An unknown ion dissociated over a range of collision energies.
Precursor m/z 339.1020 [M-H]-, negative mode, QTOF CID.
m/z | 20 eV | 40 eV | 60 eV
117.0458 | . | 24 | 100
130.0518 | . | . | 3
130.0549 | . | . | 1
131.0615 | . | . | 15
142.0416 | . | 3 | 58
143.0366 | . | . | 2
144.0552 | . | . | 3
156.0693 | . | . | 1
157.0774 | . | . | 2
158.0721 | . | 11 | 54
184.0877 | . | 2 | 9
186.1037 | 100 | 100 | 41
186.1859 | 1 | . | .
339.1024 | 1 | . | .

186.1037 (C11H12N3-) dominates at low energy and 117.0458 (C7H5N2-) at high energy.
Fragments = 186.1037 C11H12N3-, 158.0721 C9H8N3-, 142.0416 C8H4N3-, 131.0615 C8H7N2-, 117.0458 C7H5N2-
Formula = C18H17ClN4O
Smiles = O=C(Nc1ccc(Cl)cc1)N1CCCC1c1nc2ccccc2[nH]1
Name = 2-(1H-1,3-benzodiazol-2-yl)-N-(4-chlorophenyl)pyrrolidine-1-carboxamide
